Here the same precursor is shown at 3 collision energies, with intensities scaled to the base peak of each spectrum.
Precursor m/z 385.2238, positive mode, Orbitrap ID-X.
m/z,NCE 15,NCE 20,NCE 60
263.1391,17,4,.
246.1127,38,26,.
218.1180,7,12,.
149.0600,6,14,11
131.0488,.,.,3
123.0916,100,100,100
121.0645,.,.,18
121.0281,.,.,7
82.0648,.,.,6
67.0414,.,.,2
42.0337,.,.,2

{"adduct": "[M+H]+", "fragments": "263.1391 C14H19N2O3+, 246.1127 C14H16NO3+, 218.1180 C13H16NO2+, 149.0600 C9H9O2+, 123.0916 C7H11N2+, 121.0645 C8H9O+", "formula": "C21H28N4O3", "smiles": "CCOc1ccccc1C(=O)N1CCCC1C(=O)NC(C)c1cn(C)nc1C"}
